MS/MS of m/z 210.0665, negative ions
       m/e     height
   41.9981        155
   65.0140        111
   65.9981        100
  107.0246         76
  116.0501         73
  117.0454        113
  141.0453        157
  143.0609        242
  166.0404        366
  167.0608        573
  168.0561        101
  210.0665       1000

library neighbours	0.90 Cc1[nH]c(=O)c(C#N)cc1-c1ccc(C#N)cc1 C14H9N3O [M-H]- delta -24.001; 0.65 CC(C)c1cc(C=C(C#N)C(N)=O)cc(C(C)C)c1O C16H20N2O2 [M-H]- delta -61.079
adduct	[M-H]-
neutral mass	211.0746
formula	C12H9N3O
diagnostic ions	41.9981 = cyanate
rdbe	10
class	Pyridines and derivatives / Bipyridines and oligopyridines
name	milrinone
smiles	Cc1[nH]c(=O)c(C#N)cc1-c1ccncc1
instrument	Orbitrap ID-X
collision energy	NCE 45
